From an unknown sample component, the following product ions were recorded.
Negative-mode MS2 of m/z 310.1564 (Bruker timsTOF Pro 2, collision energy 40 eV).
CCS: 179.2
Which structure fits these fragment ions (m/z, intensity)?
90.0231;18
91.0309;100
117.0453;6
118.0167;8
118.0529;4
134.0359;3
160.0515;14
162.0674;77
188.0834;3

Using [M-H]-, the arithmetic 310.1564 + 1.0073 gives 311.1637 Da for M.
The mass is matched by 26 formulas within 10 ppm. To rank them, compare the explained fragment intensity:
C18H21N3O2 +1.0 ppm, 100%
C11H21N9S -1.2 ppm, 100%
C15H22FN3O3 -2.7 ppm, 100%
C13H22ClN7 +3.7 ppm, 100%
C16H26NO3P -4.4 ppm, 100%
The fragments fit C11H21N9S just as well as C18H21N3O2, but the true formula is C18H21N3O2 (+1.0 ppm, RDBE 10).
Candidate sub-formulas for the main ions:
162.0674 C8H8N3O-, loss of C10H12O
160.0515 C8H6N3O-, loss of C10H14O
118.0167 C6H2N2O-, loss of C12H18NO
91.0309 C5H3N2-, loss of C13H17NO2
90.0231 C5H2N2-, loss of C13H18NO2
Observed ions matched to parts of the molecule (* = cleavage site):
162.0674 *N(CC)C(=O)c1cc(C#N)c[nH]1
160.0515 *N(CC)C(=O)c1cc(C#N)c[nH]1
118.0167 *C(=O)c1cc(C#N)c[nH]1
91.0309 *c1cc(C#N)c[nH]1
Compound: CCN(C(=O)c1cc(C#N)c[nH]1)C(C)Cc1ccc(OC)cc1; Formula: C18H21N3O2
